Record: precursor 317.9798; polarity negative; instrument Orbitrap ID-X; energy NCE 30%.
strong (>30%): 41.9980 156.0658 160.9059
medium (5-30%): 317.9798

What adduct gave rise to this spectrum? [M-H]-. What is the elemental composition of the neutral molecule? C11H14BrNO3S. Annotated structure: O=C(NCC1(O)CCOCC1)c1cc(Br)cs1.
